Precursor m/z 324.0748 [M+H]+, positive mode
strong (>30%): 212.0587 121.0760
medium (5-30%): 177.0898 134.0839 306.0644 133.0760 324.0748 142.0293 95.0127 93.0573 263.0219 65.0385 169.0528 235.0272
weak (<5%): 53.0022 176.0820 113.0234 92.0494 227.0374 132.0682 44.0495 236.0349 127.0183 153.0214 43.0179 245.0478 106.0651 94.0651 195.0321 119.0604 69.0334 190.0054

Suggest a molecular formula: C14H14ClN3O4
Parent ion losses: H2O (water) to 306.0644
Structure, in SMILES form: O=C1NCCN1c1cc(NC(=O)C2(C(=O)O)CC2)ccc1Cl
Which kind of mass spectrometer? Orbitrap ID-X, MSn scans merged into one pseudo-MS2
Which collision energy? stepped or merged NCE 15/20/40/60
